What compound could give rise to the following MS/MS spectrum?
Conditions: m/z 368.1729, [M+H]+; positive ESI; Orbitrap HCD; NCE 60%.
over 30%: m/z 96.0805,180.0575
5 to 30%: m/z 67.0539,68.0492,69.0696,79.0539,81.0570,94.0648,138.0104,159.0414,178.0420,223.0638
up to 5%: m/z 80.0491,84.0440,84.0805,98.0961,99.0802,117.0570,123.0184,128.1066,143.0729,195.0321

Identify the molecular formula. C18H26ClN3O3. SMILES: COCC1(O)CCN(C(=O)NC2CCN(c3cccc(Cl)c3)C2)CC1.
